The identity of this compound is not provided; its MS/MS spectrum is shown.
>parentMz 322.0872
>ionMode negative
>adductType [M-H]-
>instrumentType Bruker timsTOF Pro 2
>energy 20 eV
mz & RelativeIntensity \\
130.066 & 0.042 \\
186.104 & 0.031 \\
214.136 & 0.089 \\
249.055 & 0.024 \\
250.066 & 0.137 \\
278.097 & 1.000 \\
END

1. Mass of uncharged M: 323.0940
2. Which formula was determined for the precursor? C14H16N3O4S-
3. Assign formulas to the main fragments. 278.097 C13H16N3O2S-; 250.066 C11H12N3O2S-
4. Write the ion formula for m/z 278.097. C13H16N3O2S-
5. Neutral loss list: CO2 (carbon dioxide) to 278.097
6. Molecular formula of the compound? C14H17N3O4S
7. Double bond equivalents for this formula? 8
8. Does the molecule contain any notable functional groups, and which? carboxylic acid; aniline nitrogen; sulfonamide; benzene ring; imidazole
9. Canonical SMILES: CCn1cc(S(=O)(=O)Nc2cccc(CC(=O)O)c2)nc1C
10. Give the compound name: 2-[3-(1-ethyl-2-methyl-1H-imidazole-4-sulfonamido)phenyl]acetic acid
